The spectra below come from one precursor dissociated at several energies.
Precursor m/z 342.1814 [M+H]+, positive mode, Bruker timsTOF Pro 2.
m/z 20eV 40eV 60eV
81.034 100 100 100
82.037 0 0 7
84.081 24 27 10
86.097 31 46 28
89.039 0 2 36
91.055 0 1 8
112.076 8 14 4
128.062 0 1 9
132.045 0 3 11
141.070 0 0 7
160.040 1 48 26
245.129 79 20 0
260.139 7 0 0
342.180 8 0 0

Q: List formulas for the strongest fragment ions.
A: 245.129 C14H17N2O2+; 160.040 C9H6NO2+; 132.045 C8H6NO+; 112.076 C6H10NO+; 89.039 C7H5+; 86.097 C5H12N+; 84.081 C5H10N+; 81.034 C5H5O+
Q: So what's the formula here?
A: C19H23N3O3
Q: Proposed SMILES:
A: CC1CCN(C(=O)NCc2cccc(C(=O)NCc3ccco3)c2)C1
